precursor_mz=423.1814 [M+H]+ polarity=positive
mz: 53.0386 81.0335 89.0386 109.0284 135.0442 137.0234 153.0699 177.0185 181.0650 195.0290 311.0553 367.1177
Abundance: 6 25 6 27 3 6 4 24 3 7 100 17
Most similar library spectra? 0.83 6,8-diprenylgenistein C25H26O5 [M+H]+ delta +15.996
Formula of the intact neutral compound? C25H26O6
Any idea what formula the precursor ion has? C25H27O6+
Structural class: Phenylpropanoids and polyketides > Isoflavonoids > Isoflavans
Origin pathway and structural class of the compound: Shikimates and Phenylpropanoids > Isoflavonoids > Isoflavones
Canonical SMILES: CC(C)=CCc1c(O)c(CC=C(C)C)c2occ(-c3ccc(O)c(O)c3)c(=O)c2c1O
Name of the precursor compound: 6,8-Diprenylorobol
Genus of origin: Millettia
Instrument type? Orbitrap ID-X, MSn scans merged into one pseudo-MS2
CE: NCE 20/30/40/60 merged
